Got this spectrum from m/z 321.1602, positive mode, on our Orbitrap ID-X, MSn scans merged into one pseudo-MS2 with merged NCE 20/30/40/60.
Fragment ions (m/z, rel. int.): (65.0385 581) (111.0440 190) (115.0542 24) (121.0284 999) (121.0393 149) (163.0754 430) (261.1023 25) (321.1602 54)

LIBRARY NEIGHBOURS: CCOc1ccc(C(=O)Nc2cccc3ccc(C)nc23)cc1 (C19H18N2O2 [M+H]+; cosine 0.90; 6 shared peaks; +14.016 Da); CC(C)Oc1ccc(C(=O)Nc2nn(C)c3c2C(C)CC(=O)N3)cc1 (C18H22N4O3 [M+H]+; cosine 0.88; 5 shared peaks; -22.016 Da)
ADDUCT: [M+H]+
FORMULA: C20H20N2O2
CLASS: Organoheterocyclic compounds / Quinolines and derivatives
SMILES: Cc1ccc2cccc(NC(=O)c3ccc(OC(C)C)cc3)c2n1
